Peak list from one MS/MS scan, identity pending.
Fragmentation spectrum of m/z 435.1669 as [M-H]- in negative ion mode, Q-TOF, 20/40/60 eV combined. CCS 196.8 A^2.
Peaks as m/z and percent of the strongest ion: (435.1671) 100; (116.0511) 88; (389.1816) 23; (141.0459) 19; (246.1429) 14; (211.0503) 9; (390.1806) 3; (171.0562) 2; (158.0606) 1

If [M-H]- is correct, the neutral compound is 435.1669 + 1.0073 = 436.1742 Da.
formula_candidates=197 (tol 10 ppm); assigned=C21H26F2N4O2S; error=-0.6 ppm; rdbe=10
Sub-formulas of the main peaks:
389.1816 C20H23F2N4O2-, loss of CH2S
246.1429 C11H18F2N3O-, loss of C10H7NOS
211.0503 C12H7N2O2-, loss of C9H18F2N2S
141.0459 C9H5N2-, loss of C12H20F2N2O2S
116.0511 C8H6N-, loss of C13H19F2N3O2S
The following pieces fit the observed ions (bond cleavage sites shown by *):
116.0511 *c1c[nH]c2ccccc12
The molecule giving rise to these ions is CN(CC(F)F)C1CCN(C(=O)C2CSCN2C(=O)c2c[nH]c3ccccc23)CC1 (C21H26F2N4O2S).
